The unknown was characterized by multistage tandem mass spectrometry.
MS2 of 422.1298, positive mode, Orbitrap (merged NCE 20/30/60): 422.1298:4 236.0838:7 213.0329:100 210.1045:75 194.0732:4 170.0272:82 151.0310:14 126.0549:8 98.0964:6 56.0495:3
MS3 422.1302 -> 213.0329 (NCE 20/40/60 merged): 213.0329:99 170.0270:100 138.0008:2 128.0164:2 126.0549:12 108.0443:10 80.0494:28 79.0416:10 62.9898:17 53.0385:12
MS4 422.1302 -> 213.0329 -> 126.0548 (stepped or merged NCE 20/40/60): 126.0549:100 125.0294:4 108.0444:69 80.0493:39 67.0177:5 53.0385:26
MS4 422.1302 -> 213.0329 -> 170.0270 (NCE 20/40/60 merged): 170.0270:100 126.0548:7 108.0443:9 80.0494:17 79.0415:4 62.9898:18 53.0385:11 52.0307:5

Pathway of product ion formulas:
C20H25ClN3O3S+ -(C12H16ClN)-> C8H9N2O3S+ -(CHNO)-> C7H8NO2S+
Ionized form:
[M+H]+
Best-fit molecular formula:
C20H24ClN3O3S
Deduced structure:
CC1(c2ccc(Cl)cc2)CCN(C(=O)NCc2ncccc2S(C)(=O)=O)CC1
